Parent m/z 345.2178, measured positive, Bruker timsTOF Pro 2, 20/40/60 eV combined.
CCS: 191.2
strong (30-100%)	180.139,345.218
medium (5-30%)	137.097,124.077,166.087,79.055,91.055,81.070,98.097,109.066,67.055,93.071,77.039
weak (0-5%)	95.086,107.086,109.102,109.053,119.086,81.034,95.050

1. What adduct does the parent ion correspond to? [M+H]+
2. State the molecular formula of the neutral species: C20H28N2O3
3. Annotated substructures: amide; methoxy; secondary amine; benzene ring
4. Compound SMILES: C1(NC(C)CC(=O)Nc2ccccc2OC)C2CCOC2C12CCC2
